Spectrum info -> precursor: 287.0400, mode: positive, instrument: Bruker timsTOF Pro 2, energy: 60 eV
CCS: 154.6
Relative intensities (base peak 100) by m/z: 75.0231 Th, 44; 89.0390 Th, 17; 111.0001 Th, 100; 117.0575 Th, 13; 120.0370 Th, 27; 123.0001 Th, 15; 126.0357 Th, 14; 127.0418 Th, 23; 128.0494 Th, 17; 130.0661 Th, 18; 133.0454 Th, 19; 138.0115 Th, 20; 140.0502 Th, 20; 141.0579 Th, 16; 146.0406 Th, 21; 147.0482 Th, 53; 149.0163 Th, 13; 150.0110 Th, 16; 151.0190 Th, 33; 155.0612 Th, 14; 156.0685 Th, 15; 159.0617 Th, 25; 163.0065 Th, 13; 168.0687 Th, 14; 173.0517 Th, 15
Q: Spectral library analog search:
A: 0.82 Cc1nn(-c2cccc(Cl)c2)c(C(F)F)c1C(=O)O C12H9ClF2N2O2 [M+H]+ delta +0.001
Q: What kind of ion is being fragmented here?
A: [M+H]+
Q: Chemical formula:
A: C12H9ClF2N2O2
Q: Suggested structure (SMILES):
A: Cc1nn(-c2ccccc2Cl)c(C(F)F)c1C(=O)O
